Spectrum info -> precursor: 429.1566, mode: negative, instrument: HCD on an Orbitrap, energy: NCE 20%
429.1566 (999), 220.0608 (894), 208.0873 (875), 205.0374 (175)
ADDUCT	[M-H]-
FORMULA	C24H22N4O4
GROUPS	amide, methoxy, benzene ring, imidazole
SMILES	COc1ccc(C(=O)NCC(=O)Nc2ccc(-n3cnc4ccccc43)cc2)cc1OC
